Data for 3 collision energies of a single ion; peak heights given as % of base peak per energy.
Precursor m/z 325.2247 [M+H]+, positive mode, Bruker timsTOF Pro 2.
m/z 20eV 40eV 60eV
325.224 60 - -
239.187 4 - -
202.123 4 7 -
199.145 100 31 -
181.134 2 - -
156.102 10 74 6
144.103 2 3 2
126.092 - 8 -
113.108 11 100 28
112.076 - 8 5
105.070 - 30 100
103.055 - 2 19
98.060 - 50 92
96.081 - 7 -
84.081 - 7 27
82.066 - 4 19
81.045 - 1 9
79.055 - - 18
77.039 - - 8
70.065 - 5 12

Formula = C16H28N4O3
Smiles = CC(C)(O)C(=O)N1CCCN(Cc2noc(C(C)(C)C)n2)CC1
Name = 1-{4-[(5-tert-butyl-1,2,4-oxadiazol-3-yl)methyl]-1,4-diazepan-1-yl}-2-hydroxy-2-methylpropan-1-one
